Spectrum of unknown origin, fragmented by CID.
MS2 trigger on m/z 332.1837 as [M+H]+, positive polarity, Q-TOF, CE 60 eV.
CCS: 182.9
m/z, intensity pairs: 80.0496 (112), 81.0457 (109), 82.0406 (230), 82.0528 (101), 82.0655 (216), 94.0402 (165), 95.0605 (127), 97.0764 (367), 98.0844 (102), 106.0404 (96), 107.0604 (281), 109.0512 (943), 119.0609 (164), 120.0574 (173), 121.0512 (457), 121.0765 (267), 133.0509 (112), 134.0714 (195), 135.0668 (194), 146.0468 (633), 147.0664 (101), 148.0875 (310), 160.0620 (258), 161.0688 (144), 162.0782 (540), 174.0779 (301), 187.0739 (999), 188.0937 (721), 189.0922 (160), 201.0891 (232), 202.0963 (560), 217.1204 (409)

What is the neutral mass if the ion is [M+H]+? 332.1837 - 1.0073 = 331.1764 Da.
Accurate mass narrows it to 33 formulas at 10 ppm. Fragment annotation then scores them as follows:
C15H21N7O2 +2.3 ppm, 100%
C19H25NO4 -5.8 ppm, 76%
C14H25N3O6 +6.3 ppm, 75%
C19H25NO4 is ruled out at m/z 97.0764, a fragment that C15H21N7O2 explains as C5H9N2+.
C15H21N7O2 was retained as the molecular formula: +2.3 ppm, RDBE 9, best fragment agreement.
Main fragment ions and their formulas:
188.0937 C9H10N5+, loss of C6H12N2O2
187.0739 C8H7N6+, loss of C7H15NO2
162.0782 C7H8N5+, loss of C8H14N2O2
146.0468 C6H4N5+, loss of C9H18N2O2
121.0512 C5H5N4+, loss of C10H17N3O2
Substructures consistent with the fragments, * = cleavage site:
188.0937 *CCN(CC*)c1cncc2ncnn12
121.0512 *c1cncc2ncnn12
The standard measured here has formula C15H21N7O2 and structure O=C(CN1CCN(c2cncc3ncnn23)CC1)N1CCOCC1.
